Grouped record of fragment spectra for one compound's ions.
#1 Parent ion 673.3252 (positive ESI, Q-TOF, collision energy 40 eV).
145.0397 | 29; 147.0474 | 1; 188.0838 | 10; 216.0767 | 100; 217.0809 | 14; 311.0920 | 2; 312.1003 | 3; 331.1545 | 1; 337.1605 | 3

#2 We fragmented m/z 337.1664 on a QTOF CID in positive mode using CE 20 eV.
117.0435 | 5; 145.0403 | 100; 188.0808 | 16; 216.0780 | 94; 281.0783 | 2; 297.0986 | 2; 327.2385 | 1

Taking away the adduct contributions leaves 336.1590 from 673.3252 as [2M+H]+, 336.1591 from 337.1664 as [M+H]+.
Which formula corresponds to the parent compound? C19H20N4O2. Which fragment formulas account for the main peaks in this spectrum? from the [2M+H]+ precursor, 216.0767 C11H10N3O2+, 188.0838 C10H10N3O+, 145.0397 C8H5N2O+. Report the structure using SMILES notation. CCc1ccccc1NC(=O)CN(C)C(=O)c1ccc2[nH]cnc2c1.
